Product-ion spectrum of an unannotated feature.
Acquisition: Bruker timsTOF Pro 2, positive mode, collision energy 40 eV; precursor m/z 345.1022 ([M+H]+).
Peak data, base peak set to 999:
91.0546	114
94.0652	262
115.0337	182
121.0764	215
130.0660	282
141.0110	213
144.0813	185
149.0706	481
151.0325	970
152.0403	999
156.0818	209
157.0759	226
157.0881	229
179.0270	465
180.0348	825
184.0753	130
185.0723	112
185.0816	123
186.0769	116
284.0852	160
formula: C16H16N4O3S
name: 7-{[(2,6-dimethyl-3-nitrophenyl)amino]methyl}-3-methyl-5H-[1,3]thiazolo[3,2-a]pyrimidin-5-one
smiles: Cc1ccc([N+](=O)[O-])c(C)c1NCc1cc(=O)n2c(C)csc2n1
